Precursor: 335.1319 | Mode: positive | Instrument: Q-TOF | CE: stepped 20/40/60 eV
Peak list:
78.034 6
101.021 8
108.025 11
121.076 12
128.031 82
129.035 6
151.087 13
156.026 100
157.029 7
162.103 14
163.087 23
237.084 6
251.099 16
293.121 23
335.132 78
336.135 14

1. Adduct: [M+H]+
2. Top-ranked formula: C16H16F2N4O2
3. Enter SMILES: Cc1nnc(C23CCC2CCN3C(=O)c2ccc(C(F)F)nc2)o1
